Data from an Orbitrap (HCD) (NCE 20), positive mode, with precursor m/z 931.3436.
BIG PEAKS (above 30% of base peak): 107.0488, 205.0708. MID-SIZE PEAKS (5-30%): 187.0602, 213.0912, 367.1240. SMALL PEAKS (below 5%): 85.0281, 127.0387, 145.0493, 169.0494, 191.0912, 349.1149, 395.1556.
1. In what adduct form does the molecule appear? [M+H]+
2. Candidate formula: C42H58O23
3. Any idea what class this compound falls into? Organic oxygen compounds / Organooxygen compounds
4. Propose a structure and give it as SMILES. CC(=O)OCC1OC(OC(CC(=O)OCc2ccc(OC3OC(CO)C(O)C(O)C3O)cc2)(CC(C)C)C(=O)OCc2ccc(OC3OC(CO)C(O)C(O)C3O)cc2)C(O)C(O)C1O
5. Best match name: Gymnoside III
6. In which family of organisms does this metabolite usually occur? Orchidaceae
